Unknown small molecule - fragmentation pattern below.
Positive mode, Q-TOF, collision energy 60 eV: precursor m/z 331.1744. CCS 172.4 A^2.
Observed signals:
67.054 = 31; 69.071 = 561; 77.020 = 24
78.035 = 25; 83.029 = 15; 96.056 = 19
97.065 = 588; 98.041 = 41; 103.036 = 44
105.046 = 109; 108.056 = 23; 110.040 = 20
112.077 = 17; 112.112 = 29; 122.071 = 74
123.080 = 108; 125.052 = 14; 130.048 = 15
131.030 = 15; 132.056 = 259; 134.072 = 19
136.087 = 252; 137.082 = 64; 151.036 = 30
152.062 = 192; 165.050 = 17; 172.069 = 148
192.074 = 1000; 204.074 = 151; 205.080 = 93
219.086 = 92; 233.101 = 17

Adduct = [M+H]+
Neutral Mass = 330.1667
Precursor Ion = C15H22F3N4O+
Formula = C15H21F3N4O
Rdbe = 6
Groups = amide; trifluoromethyl
Smiles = CCC1(C(=O)N(C)Cc2nnc3n2CCCC3C(F)(F)F)CC1
